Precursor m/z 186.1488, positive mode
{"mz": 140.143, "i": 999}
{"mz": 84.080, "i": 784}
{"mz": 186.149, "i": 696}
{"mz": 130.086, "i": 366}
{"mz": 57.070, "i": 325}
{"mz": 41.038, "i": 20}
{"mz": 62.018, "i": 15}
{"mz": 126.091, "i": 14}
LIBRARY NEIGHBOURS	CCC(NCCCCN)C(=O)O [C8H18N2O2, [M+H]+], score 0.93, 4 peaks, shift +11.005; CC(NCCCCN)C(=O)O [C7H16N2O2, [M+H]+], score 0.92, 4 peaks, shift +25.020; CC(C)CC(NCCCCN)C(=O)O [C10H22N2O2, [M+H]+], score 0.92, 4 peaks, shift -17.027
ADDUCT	[M+H]+
FORMULA	C10H19NO2
FRAGMENTS	140.143 C9H18N+; 130.086 C6H12NO2+; 84.080 C5H10N+; 57.070 C4H9+
SMILES	CC(C)CN1CCCCC1C(=O)O
INSTRUMENT	Orbitrap ID-X
COLLISION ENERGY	NCE 30%
